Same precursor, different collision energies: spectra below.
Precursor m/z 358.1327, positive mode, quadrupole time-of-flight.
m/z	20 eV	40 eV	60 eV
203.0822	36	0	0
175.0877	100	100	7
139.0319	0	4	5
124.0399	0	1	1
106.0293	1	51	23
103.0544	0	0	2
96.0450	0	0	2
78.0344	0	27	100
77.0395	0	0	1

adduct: [M+H]+
fragments: 203.0822 C11H11N2O2+; 106.0293 C6H4NO+; 78.0344 C5H4N+
formula: C19H20ClN3O2
smiles: Cc1ccc(Cl)cc1CNC(=O)C1CCCN1C(=O)c1ccccn1
name: (2S)-N-[(5-chloro-2-methylphenyl)methyl]-1-(pyridine-2-carbonyl)pyrrolidine-2-carboxamide
